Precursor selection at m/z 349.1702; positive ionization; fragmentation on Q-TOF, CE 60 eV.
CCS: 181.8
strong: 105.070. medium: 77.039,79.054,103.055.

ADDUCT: [M+H]+
NEUTRAL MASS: 348.1620
FORMULA: C17H24N4O2S
SMILES: Cc1ccc(CN2CCCN(S(=O)(=O)c3cnn(C)c3)CC2)cc1
